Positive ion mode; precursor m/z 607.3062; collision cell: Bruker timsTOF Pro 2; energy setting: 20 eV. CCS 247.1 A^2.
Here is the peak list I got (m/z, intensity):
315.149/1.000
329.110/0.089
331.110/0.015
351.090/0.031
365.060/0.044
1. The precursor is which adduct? [2M+Na]+
2. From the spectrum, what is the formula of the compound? C16H21FN2O2
